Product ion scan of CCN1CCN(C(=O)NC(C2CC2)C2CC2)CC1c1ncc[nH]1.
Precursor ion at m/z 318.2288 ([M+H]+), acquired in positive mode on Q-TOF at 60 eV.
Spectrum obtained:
big peaks: m/z 67.0545 [C5H7+] 83.0604 [C4H7N2+] 84.0685 [C4H8N2+] 84.0813 [C5H10N+] 93.0706 [C7H9+] 95.0860 [C7H11+] 111.0923 [C6H11N2+] 113.1080 [C6H13N2+]
Collision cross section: 177.9
